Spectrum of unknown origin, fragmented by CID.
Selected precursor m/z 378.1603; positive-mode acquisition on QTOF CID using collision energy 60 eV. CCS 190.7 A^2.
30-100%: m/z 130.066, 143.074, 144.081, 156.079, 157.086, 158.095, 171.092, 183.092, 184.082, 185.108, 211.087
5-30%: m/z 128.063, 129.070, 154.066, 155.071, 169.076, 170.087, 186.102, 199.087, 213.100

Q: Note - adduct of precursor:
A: [M+H]+
Q: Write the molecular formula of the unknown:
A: C17H23N5O3S
Q: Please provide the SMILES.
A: O=C(NCCC)c1nnn(-c2cccc3c2CCN(S(C)(=O)=O)C3)c1C
